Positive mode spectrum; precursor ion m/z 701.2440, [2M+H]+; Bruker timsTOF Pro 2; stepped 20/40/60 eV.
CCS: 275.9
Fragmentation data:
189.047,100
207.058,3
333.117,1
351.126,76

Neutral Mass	350.1179
Formula	C19H15FN4O2
